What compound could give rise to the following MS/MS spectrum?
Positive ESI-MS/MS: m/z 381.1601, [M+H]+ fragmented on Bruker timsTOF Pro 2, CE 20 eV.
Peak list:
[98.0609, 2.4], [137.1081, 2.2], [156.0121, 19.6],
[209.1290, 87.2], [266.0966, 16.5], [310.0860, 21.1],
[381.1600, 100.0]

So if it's [M+H]+, the molecule itself is 381.1601 - 1.0073 = 380.1528 Da.
Accurate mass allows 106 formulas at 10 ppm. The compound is C17H24N4O4S (+2.6 ppm, 8 rings plus double bonds).
Annotated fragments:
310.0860 C13H16N3O4S+, loss of pyrrolidine (C4H9N)
266.0966 C12H16N3O2S+, loss of C5H9NO2
209.1290 C11H17N2O2+, loss of C6H8N2O2S
156.0121 C6H6NO2S+, loss of C11H19N3O2
Portions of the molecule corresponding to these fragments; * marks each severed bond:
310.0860 *C(=O)N1CCCC(C(=O)NC(C)c2ncc(C(=O)O)s2)C1
209.1290 *C(=O)C1CCCN(C(=O)N2CCCC2)C1
156.0121 *C(C)c1ncc(C(=O)O)s1
Solution: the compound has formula C17H24N4O4S and SMILES CC(NC(=O)C1CCCN(C(=O)N2CCCC2)C1)c1ncc(C(=O)O)s1.
Isomers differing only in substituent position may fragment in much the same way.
